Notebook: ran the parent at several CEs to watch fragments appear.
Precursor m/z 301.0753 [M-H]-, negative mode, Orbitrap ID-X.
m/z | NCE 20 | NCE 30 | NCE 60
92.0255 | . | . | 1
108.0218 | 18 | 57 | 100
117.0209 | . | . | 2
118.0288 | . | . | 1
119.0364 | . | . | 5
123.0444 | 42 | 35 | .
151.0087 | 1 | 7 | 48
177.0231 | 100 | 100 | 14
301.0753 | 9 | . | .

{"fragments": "151.0087 C5H3N4S-; 108.0218 C6H4O2-", "formula": "C14H14N4O2S", "name": "6-[2-(4-methoxyphenoxy)ethylsulfanyl]-7H-purine", "smiles": "c1cc(OC)ccc1OCCSc1ncnc2nc[nH]c12"}
